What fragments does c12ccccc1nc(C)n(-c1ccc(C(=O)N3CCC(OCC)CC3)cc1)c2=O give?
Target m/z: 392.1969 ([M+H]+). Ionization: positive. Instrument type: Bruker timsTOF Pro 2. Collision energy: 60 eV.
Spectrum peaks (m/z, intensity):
m/z;intensità
120.045;8
130.067;12
132.058;9
143.066;16
158.098;25
160.077;10
186.093;14
235.088;9
236.095;20
273.161;100
292.109;15
392.197;9
